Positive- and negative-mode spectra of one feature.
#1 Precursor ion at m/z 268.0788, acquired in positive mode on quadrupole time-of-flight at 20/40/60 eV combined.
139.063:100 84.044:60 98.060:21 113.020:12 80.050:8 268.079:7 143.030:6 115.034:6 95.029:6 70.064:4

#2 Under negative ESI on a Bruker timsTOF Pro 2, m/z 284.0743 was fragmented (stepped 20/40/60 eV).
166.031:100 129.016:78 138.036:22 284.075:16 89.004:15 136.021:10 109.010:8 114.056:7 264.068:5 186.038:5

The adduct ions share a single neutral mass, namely 285.0821 from 268.0788 as [M+H-H2O]+, 285.0816 from 284.0743 as [M-H]-.
What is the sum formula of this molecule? C13H13F2NO4. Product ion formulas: from the [M+H-H2O]+ precursor, 139.063 C7H9NO2+; 113.020 C6H3F2+; 98.060 C5H8NO+; 84.044 C4H6NO+; 80.050 C5H6N+. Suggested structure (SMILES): O=C(COc1ccc(F)cc1F)NC1CC(C(=O)O)C1.
